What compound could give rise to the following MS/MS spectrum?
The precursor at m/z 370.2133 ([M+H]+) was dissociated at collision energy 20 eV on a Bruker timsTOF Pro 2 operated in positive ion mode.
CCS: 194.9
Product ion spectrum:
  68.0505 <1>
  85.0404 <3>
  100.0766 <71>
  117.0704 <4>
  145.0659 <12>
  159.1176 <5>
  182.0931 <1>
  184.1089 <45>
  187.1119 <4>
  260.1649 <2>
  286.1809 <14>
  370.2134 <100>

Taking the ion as [M+H]+, the neutral mass is 370.2133 - 1.0073 = 369.2060 Da.
46 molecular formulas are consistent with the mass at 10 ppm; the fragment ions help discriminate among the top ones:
C14H27N9OS +0.3 ppm, 100%
C21H27N3O3 +2.1 ppm, 100%
C16H28ClN7O +4.4 ppm, 100%
C15H28N7O2P +4.9 ppm, 100%
C14H24FN9O2 +6.3 ppm, 100%
Equal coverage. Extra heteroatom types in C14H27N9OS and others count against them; C21H27N3O3 stands (+2.1 ppm, RDBE 10).
Fragment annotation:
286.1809 C18H24NO2+, loss of C3H4N2O
187.1119 C13H15O+, loss of C8H13N3O2
184.1089 C8H14N3O2+, loss of C13H14O
159.1176 C12H15+, loss of C9H13N3O3
145.0659 C10H9O+, loss of C11H19N3O2
117.0704 C9H9+, loss of C12H19N3O3
100.0766 C5H10NO+, loss of C16H18N2O2
85.0404 C3H5N2O+, loss of C18H23NO2
Substructures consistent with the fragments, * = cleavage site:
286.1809 *C1CC(OC)CN1C(=O)CC=Cc1ccc(C(C)C)cc1
187.1119 *C(=O)CC=Cc1ccc(C(C)C)cc1
184.1089 *N1CC(OC)CC1c1nnc(C)o1
159.1176 *CC=Cc1ccc(C(C)C)cc1
Taken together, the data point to COC1CC(c2nnc(C)o2)N(C(=O)CC=Cc2ccc(C(C)C)cc2)C1 (C21H27N3O3).
